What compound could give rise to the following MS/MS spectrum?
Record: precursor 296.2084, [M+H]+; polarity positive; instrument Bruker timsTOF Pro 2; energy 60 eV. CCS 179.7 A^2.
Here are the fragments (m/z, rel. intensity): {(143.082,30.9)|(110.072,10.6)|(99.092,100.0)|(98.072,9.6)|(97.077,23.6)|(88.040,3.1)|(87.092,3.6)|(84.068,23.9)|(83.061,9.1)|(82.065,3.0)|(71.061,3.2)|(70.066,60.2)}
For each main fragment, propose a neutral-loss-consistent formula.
143.082 C6H11N2O2+; 110.072 C5H8N3+; 99.092 C5H11N2+; 98.072 C4H8N3+; 97.077 C5H9N2+; 84.068 C4H8N2+; 83.061 C4H7N2+; 70.066 C4H8N+
Formula:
C14H25N5O2
What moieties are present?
tertiary amine; carbamate; piperazine
Structural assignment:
CCc1nc(CN2CCN(C(=O)OCC(C)C)CC2)n[nH]1
